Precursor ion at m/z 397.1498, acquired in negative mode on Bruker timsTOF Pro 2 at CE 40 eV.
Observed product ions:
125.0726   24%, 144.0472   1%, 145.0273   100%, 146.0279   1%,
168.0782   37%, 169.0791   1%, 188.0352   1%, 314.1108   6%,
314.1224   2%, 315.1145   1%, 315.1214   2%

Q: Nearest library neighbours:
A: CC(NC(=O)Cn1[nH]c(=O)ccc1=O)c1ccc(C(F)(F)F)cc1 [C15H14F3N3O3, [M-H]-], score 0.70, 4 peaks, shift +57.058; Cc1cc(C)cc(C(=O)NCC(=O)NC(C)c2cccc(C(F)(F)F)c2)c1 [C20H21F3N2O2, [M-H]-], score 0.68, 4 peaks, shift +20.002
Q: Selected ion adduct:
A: [M-H]-
Q: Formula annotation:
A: C18H21F3N4O3
Q: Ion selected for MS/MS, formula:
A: C18H20F3N4O3-
Q: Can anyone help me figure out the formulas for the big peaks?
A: 168.0782 C7H10N3O2-, 145.0273 C7H4F3-, 125.0726 C6H9N2O-
Q: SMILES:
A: N(C(=O)CN1CCN(C(=O)c2ccccc2C(F)(F)F)CC1)C(=O)NC1CC1
Q: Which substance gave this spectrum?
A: 3-cyclopropyl-1-(2-{4-[2-(trifluoromethyl)benzoyl]piperazin-1-yl}acetyl)urea
